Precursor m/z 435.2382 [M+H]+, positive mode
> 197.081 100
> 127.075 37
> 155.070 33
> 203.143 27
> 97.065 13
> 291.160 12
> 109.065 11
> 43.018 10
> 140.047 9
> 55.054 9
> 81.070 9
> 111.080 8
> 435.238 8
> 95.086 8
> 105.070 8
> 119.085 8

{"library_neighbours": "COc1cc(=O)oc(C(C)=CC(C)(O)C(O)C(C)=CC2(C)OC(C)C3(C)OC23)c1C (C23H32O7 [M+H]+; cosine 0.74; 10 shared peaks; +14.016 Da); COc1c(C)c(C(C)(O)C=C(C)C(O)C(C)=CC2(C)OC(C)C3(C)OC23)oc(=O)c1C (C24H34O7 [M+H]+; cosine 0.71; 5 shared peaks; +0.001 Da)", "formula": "C24H34O7", "fragments": "291.160 C17H23O4+, 203.143 C14H19O+, 197.081 C10H13O4+, 155.070 C8H11O3+, 127.075 C7H11O2+, 109.065 C7H9O+, 97.065 C6H9O+, 43.018 C2H3O+", "class": "Lipids and lipid-like molecules > Fatty Acyls > Fatty alcohols", "np_class": "Polyketides; Linear polyketides", "smiles": "COc1c(C)c(C(C)(O)C(O)C(C)=CC(C)=CC2(C)OC(C)C3(C)OC23)oc(=O)c1C", "name": "Verrucosidinol", "reported_from": "Penicillium aurantiogriseum", "instrument": "Orbitrap ID-X", "collision_energy": "stepped or merged NCE 15/20/60"}
